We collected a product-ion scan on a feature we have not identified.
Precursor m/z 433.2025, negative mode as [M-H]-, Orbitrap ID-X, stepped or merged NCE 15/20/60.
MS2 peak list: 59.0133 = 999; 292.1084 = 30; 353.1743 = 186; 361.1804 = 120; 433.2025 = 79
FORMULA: C24H31FO6
SMILES: CC(=O)OCC(=O)C1(O)C(C)CC2C3CCC4=CC(=O)C=CC4(C)C3(F)C(O)CC21C
NAME: Dexamethasone acetate
